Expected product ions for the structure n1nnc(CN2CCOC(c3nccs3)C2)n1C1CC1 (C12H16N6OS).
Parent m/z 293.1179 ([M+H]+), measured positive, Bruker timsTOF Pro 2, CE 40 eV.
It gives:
intense [over 30%] at m/z 98.0602 [C5H8NO+] 112.0219 [C5H6NS+] 183.0590 [C8H11N2OS+].
moderate [5 to 30%] at m/z 84.0446 [C4H6NO+] 86.0060 [C3H4NS+] 100.0217 [C4H6NS+] 153.0485 [C7H9N2S+] 155.0644 [C7H11N2S+].
faint [up to 5%] at m/z 124.0215 [C6H6NS+].
